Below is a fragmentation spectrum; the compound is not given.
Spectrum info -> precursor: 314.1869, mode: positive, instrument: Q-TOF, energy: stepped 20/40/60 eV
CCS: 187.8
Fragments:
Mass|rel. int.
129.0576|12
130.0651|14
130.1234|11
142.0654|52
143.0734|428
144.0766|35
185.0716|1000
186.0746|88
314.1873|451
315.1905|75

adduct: [M+H]+
neutral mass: 313.1790
precursor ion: C18H24N3O2+
fragments: 185.0716 C11H9N2O+; 143.0734 C10H9N+; 142.0654 C10H8N+
formula: C18H23N3O2
rdbe: 9
groups: urea; benzene ring; pyridine; morpholine
smiles: CCCC1CN(C(=O)NCc2ccc3ncccc3c2)CCO1
